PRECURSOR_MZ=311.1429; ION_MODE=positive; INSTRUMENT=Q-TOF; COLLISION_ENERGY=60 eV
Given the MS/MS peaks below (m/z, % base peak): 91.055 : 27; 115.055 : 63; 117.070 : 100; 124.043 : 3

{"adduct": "[M+H]+", "formula": "C15H22N2O3S", "smiles": "CN(CCS(=O)(=O)CCC(N)=O)C1CCc2ccccc21", "name": "3-{2-[(2,3-dihydro-1H-inden-1-yl)(methyl)amino]ethanesulfonyl}propanamide"}
